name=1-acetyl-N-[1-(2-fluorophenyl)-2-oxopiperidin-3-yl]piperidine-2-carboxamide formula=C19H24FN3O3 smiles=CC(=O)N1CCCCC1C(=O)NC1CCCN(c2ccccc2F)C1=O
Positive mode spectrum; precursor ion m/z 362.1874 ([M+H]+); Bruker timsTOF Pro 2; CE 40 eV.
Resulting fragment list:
140.055 94
164.051 100
182.134 69
191.127 9
279.137 7
Collision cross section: 256.6
